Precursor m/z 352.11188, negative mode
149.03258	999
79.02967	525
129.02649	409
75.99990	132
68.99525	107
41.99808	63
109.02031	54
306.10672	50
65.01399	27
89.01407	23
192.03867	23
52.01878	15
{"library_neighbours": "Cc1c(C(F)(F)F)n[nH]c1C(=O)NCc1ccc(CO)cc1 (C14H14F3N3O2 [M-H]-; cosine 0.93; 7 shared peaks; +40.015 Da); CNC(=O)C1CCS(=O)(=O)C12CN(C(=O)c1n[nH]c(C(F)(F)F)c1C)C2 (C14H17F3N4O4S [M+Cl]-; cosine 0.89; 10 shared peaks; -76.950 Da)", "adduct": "[M+HCOO]-", "neutral_mass": "307.1144", "candidate_formulas": "C16H19FNO2P (-0.2 ppm), C12H16F3N3O3 (-2.3 ppm), C20H18ClN (+2.9 ppm); 18 CHNOPSFCl formulas within 5 ppm", "formula": "C12H16F3N3O3", "precursor_ion": "C13H17F3N3O5-", "diagnostic_ions": "41.99808 = cyanate", "smiles": "Cc1c(C(=O)NC2(CCO)CCOC2)n[nH]c1C(F)(F)F", "instrument": "Orbitrap ID-X", "collision_energy": "NCE 60"}
